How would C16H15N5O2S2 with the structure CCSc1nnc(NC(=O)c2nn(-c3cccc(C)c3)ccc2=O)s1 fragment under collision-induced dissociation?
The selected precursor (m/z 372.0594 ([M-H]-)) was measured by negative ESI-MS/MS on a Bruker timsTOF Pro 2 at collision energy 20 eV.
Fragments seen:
m/z (Th);I;assignment
372.0590;82;C16H14N5O2S2-
253.0733;52;
212.9911;14;
185.0725;23;C11H9N2O-
158.0614;100;
